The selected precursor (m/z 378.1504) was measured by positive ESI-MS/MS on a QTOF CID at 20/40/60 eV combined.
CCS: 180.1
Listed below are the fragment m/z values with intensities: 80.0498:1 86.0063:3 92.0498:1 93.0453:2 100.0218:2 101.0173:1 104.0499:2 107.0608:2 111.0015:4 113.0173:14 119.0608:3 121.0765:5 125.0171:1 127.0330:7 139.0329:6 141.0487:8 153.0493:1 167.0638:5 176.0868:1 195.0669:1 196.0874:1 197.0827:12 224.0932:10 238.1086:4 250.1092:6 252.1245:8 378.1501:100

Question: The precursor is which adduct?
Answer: [M+H]+
Question: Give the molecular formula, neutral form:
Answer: C19H19N7S
Question: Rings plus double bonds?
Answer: 14
Question: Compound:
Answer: 1-{3-phenyl-[1,2,4]triazolo[4,3-b]pyridazin-6-yl}-4-(1,3-thiazol-2-yl)-1,4-diazepane
Question: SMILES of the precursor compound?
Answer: c1ccc(-c2nnc3ccc(N4CCCN(c5nccs5)CC4)nn23)cc1
